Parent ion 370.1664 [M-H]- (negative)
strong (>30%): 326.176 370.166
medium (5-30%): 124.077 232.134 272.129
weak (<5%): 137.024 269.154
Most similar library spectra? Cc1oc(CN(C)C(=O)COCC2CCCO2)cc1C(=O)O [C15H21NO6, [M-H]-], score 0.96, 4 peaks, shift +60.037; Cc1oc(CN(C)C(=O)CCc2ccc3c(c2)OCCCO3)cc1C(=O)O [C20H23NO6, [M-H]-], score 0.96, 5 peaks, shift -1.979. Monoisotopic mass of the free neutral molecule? 371.1733. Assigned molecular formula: C21H25NO5. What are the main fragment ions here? 326.176 C20H24NO3-, 272.129 C16H18NO3-, 232.134 C14H18NO2-, 124.077 C7H10NO-. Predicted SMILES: Cc1ccc(C2OCCCC2C(=O)N(C)Cc2cc(C(=O)O)c(C)o2)cc1. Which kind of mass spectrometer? Bruker timsTOF Pro 2. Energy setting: 20 eV. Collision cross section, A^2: 193.0.
